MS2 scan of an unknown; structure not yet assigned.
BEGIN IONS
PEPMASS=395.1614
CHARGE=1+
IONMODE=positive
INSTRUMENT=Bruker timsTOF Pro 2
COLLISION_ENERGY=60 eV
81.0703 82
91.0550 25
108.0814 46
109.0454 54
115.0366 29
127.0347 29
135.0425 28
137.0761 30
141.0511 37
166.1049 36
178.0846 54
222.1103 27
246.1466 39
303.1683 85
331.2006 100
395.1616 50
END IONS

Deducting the [M+H]+ adduct from the precursor gives 395.1614 - 1.0073 = 394.1541 Da.
With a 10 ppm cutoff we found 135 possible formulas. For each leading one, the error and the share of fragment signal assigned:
C18H29F2O3PS -0.5 ppm, 89%
C17H25F3N2O3S +0.8 ppm, 100%
C19H29ClF2O2S -0.9 ppm, 89%
C12H23FN8O4S -1.5 ppm, 94%
C13H27N6O4PS -2.8 ppm, 92%
Fragment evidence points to C17H25F3N2O3S; deviation +0.8 ppm, 5 rings plus double bonds.
Fragment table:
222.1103 C10H15F3NO+, loss of C7H11NO2S
178.0846 C8H11F3N+, loss of C9H15NO3S
141.0511 C8H7F2+, loss of C9H19FN2O3S
135.0425 C6H6F3+, loss of C11H20N2O3S
127.0347 C7H5F2+, loss of C10H21FN2O3S
81.0703 C6H9+, loss of C11H17F3N2O3S
Putative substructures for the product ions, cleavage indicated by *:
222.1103 *N1CCC(C(F)(F)F)C2(CCOCC2)C1
81.0703 *CC1(*)CCCC1
The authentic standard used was 1-({[5-(trifluoromethyl)-9-oxa-2-azaspiro[5.5]undecan-2-yl]sulfonyl}methyl)cyclopentane-1-carbonitrile, C17H25F3N2O3S, SMILES N#CC1(CS(=O)(=O)N2CCC(C(F)(F)F)C3(CCOCC3)C2)CCCC1.
